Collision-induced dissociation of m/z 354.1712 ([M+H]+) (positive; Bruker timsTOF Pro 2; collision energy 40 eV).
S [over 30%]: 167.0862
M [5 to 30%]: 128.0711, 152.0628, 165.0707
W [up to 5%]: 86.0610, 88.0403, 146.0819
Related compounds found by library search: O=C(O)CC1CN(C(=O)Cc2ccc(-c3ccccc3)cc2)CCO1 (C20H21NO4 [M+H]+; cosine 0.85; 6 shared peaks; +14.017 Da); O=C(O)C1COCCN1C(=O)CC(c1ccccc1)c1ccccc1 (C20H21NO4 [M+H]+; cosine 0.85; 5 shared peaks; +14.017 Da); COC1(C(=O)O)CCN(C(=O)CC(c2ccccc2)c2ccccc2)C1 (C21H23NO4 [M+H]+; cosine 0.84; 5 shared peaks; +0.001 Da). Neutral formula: C21H23NO4. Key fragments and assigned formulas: 167.0862 C13H11+; 165.0707 C13H9+; 128.0711 C6H10NO2+. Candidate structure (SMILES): O=C(O)CC1CN(C(=O)CC(c2ccccc2)c2ccccc2)CCO1.
